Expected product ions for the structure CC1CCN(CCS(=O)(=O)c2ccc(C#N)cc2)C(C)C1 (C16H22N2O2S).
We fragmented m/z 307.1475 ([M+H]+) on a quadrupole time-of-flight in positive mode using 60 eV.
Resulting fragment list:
mz:69.070 int:3 | mz:70.065 int:3
mz:84.081 int:6 | mz:98.097 int:100
mz:102.034 int:24 | mz:112.112 int:2
mz:126.128 int:18 | mz:130.040 int:4
CCS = 173.0
